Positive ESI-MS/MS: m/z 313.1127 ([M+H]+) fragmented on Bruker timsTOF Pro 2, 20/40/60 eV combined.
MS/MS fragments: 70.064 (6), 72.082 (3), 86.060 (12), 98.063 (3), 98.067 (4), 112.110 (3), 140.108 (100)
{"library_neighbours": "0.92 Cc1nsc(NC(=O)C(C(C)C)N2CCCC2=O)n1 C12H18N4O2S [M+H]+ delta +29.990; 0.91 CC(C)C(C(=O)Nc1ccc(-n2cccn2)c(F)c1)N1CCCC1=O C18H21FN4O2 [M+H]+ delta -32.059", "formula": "C15H18ClFN2O2", "fragments": "140.108 C8H14NO+; 86.060 C4H8NO+; 70.064 C4H8N+", "smiles": "CC(C)C(C(=O)Nc1ccc(F)cc1Cl)N1CCCC1=O", "name": "N-(2-chloro-4-fluorophenyl)-3-methyl-2-(2-oxopyrrolidin-1-yl)butanamide"}
